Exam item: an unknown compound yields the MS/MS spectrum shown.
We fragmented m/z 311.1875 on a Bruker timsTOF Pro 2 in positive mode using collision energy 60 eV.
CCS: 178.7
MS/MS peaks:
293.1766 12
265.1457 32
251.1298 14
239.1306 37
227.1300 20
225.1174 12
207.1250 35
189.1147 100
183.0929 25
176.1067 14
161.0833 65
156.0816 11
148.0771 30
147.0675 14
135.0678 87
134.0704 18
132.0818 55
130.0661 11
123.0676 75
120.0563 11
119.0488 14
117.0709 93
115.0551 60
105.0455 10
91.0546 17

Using [M+H]+, the arithmetic 311.1875 - 1.0073 gives 310.1802 Da for M.
Of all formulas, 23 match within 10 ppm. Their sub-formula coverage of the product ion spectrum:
C16H27N2O2P -2.6 ppm, 93%
C18H22N4O +2.8 ppm, 98%
C11H19FN10 +7.8 ppm, 94%
Peak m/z 293.1766 is consistent with C18H21N4+, a subformula of C18H22N4O but not of C11H19FN10.
The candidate C18H22N4O wins on explained fragment intensity; error +2.8 ppm, RDBE 10.
Taking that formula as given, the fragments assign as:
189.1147 C10H13N4+, loss of C8H10O
161.0833 C8H9N4+, loss of C10H14O
135.0678 C6H7N4+, loss of C12H16O
123.0676 C5H7N4+, loss of C13H16O
117.0709 C9H9+, loss of C9H14N4O
Substructure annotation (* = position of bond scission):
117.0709 *CCc1ccccc1C*
The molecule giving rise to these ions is OCC1CCCN1c1cc(N2CCc3ccccc3C2)ncn1 (C18H22N4O).
